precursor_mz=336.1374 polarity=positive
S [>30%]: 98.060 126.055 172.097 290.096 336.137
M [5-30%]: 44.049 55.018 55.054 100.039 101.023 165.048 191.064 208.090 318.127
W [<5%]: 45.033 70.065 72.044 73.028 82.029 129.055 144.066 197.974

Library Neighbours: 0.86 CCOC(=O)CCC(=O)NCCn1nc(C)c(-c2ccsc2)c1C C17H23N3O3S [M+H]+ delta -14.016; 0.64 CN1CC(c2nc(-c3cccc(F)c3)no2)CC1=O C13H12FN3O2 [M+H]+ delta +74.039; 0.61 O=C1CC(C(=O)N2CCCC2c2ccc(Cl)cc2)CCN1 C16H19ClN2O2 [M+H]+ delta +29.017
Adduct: [M+H]+
Formula: C16H21N3O3S
Fragments: 290.096 C14H16N3O2S+, 172.097 C8H14NO3+, 126.055 C6H8NO2+, 98.060 C5H8NO+, 44.049 C2H6N+
Groups: ester, amide, thiophene, pyrazole
Smiles: CCOC(=O)CCC(=O)NCCn1nc(-c2cccs2)cc1C
Instrument: Orbitrap ID-X
Collision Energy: merged NCE 20/30/60
